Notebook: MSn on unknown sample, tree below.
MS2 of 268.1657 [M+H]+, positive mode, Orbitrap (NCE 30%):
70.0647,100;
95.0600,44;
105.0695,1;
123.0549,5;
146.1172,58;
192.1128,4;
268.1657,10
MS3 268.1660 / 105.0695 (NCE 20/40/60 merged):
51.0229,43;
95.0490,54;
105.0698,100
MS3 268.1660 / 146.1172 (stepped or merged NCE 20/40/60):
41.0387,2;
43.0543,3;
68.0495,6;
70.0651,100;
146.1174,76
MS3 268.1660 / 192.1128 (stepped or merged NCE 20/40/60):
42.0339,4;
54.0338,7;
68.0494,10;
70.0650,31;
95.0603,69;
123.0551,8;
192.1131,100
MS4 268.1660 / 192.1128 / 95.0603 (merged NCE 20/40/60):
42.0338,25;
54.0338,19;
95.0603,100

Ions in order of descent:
C13H22N3O3+, minus C6H6N2O gives C7H16NO2+
C13H22N3O3+, minus C3H8O2 gives C10H14N3O+, minus C5H7NO gives C5H7N2+
So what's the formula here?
C13H21N3O3
SMILES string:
COCCOC1CCN(C(=O)Cc2cnn(C)c2)C1
